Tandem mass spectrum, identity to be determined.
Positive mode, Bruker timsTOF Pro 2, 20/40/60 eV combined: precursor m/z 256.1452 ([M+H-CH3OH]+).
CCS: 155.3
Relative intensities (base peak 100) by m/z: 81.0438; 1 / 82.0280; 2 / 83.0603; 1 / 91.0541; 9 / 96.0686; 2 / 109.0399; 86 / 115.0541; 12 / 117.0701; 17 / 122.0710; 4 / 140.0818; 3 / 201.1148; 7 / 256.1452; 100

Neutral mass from [M+H-CH3OH]+: 256.1452 + 31.0189 = 287.1641 Da.
For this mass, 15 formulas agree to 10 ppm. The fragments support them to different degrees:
C13H22FN3O3 -1.3 ppm, 92%
C8H23ClFN7O +1.7 ppm, 73%
C16H21N3O2 +2.7 ppm, 100%
C9H18FN9O +8.0 ppm, 40%
C13H25N3O2S -9.1 ppm, 87%
Fragment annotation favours C16H21N3O2, with a +2.7 ppm error and RDBE of 8.
Diagnostic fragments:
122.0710 C6H8N3+, loss of C9H10O
117.0701 C9H9+, loss of C6H9N3O
115.0541 C9H7+, loss of C6H11N3O
109.0399 C5H5N2O+, loss of C10H13N
91.0541 C7H7+, loss of C8H11N3O; benzyl/tropylium
Possible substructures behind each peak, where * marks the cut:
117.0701 *CC(*)Cc1ccccc1
115.0541 *CC(*)Cc1ccccc1
109.0399 *C(=O)c1cnn(C)c1
91.0541 *Cc1ccccc1
All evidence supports C16H21N3O2 with the connectivity COCC(Cc1ccccc1)N(C)C(=O)c1cnn(C)c1.
Stereochemistry: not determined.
